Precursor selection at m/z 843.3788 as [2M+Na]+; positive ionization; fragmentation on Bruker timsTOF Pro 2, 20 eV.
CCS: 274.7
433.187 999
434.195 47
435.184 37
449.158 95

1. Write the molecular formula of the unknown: C22H26N4O4
2. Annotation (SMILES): O=C(COc1cccc(N2CCCC2=O)c1)NCc1ccc(N2CCOCC2)nc1
3. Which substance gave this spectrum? N-{[6-(morpholin-4-yl)pyridin-3-yl]methyl}-2-[3-(2-oxopyrrolidin-1-yl)phenoxy]acetamide
